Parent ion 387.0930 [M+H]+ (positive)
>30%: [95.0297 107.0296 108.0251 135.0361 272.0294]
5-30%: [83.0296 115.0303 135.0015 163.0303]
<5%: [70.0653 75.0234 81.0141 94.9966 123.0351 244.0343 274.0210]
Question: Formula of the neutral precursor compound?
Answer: C18H15FN4O3S
Question: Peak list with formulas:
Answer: 272.0294 C13H7FN3OS+; 244.0343 C12H7FN3S+; 135.0015 C6H3N2S+; 95.0297 C6H4F+; 75.0234 C6H3+
Question: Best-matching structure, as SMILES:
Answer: O=C(O)C1CCCN1C(=O)c1nc(-c2cccs2)n(-c2cccc(F)c2)n1
Question: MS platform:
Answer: Bruker timsTOF Pro 2
Question: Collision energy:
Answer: 60 eV
Question: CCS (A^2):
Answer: 188.1
